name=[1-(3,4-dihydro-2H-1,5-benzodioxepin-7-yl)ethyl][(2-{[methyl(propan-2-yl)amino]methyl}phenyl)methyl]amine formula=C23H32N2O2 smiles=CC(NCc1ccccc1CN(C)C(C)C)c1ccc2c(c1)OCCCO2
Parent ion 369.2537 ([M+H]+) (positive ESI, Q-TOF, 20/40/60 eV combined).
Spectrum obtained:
91.055 9 C7H7+
119.050 9 C8H7O+
149.061 12 C9H9O2+
176.144 5 C12H18N+
177.092 100 C11H13O2+
193.171 4 C12H21N2+
369.255 20 C23H33N2O2+
